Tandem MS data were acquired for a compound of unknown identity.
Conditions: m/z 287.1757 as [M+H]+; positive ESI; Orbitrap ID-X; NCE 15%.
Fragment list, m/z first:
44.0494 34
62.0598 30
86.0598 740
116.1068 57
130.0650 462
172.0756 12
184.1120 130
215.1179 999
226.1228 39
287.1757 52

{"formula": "C17H22N2O2", "smiles": "O=C(CCc1c[nH]c2ccccc12)NCCOCC(=C)C"}
